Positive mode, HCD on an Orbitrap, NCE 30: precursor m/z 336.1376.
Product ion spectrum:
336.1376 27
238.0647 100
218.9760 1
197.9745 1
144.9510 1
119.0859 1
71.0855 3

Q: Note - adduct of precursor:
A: [M+H]+
Q: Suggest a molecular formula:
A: C16H21N3O3S
Q: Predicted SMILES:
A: COc1cc(-c2nnc(NC(=O)C(CC)CC)s2)ccc1OC
